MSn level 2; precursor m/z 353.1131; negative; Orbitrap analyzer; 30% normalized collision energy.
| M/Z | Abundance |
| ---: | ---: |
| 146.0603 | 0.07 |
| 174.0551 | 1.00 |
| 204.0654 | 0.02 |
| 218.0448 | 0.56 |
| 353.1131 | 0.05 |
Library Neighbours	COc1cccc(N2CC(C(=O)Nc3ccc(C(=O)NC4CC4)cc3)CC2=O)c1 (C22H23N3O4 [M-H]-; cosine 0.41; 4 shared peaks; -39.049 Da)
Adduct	[M-H]-
Formula	C19H18N2O5
Precursor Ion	C19H17N2O5-
Smiles	c1ccc(NC(=O)C2CC(=O)N(c3cccc(OC)c3)C2)cc1C(=O)O
